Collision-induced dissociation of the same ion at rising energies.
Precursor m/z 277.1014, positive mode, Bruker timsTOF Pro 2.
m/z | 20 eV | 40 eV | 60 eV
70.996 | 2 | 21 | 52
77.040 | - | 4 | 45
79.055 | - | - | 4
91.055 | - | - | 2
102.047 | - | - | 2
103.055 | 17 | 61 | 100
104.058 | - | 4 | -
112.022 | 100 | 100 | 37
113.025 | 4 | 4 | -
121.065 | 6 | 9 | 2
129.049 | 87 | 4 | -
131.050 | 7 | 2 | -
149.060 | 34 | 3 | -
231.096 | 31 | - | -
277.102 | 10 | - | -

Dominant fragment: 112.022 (C5H6NS+) at low energy, 103.055 (C8H7+) at high energy.
1. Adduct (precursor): [M+H]+
2. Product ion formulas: 231.096 C13H15N2S+; 149.060 C9H9O2+; 129.049 C5H9N2S+; 112.022 C5H6NS+; 103.055 C8H7+; 77.040 C6H5+
3. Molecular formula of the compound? C14H16N2O2S
4. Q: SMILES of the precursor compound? Cc1nc(CNC(C)(C(=O)O)c2ccccc2)cs1
